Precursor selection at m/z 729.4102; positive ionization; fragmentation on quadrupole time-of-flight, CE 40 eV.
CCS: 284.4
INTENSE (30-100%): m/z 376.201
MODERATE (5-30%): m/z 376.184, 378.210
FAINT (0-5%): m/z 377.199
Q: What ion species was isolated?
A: [2M+Na]+
Q: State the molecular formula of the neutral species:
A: C21H27N3O2
